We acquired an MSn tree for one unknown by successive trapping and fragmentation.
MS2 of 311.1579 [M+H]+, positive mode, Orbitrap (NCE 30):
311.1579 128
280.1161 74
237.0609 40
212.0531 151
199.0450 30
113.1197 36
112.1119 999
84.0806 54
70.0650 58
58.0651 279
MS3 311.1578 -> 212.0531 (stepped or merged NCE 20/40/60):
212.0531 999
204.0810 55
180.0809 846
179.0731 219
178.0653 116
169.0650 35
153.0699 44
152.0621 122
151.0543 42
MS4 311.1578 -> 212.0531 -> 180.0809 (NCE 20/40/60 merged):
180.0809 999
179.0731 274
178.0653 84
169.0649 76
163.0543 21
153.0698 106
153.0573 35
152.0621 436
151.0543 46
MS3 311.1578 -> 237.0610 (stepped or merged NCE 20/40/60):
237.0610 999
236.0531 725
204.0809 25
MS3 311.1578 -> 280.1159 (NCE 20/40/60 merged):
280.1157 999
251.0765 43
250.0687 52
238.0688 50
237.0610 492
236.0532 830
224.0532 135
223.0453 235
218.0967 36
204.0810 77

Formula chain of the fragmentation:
C19H23N2S+ -(C6H13N)-> C13H10NS+ -(S)-> C13H10N+
C19H23N2S+ -(C4H12N)-> C15H11NS+
C19H23N2S+ -(CH5N)-> C18H18NS+
Question: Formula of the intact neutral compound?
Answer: C19H22N2S
Question: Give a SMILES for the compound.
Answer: CN1CCCC(CN2c3ccccc3Sc3ccccc32)C1
Question: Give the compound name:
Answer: Pecazine
